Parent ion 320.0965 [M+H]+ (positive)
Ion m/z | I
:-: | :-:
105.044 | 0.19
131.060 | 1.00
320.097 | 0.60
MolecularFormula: C17H13N5S
Formula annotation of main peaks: 131.060 C8H7N2+
Molecular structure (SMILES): c1cncc(-c2ccc(SCc3cn4ccccc4n3)nn2)c1
MS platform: Orbitrap ID-X
CE: NCE 15/20/30/60 merged
